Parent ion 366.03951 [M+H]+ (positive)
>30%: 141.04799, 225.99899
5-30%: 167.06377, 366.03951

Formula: C15H15N3O2S3
Smiles: Cc1cc(C)nc(SCCS(=O)(=O)c2nc3ccccc3s2)n1
Instrument: Orbitrap ID-X
Collision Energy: NCE 20%
